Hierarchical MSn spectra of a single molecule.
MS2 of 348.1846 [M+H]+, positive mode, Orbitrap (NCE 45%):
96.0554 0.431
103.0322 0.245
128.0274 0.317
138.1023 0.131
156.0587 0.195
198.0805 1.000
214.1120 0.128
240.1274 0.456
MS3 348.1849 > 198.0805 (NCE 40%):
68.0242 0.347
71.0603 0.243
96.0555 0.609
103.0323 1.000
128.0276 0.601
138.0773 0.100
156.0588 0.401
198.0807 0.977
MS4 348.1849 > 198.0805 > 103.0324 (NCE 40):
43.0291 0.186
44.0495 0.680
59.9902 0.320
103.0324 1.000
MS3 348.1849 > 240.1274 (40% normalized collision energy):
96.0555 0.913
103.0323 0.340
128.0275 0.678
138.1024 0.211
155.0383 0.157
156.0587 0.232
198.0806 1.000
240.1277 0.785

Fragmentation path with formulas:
C17H26N5OS+ -(C10H14O)-> C7H12N5S+
C17H26N5OS+ -(C7H8O)-> C10H18N5S+
formula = C17H25N5OS
smiles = CCNc1nc(NC(C)C)nc(SCCOc2ccc(C)cc2)n1
name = 4-N-ethyl-6-[2-(4-methylphenoxy)ethylsulfanyl]-2-N-propan-2-yl-1,3,5-triazine-2,4-diamine
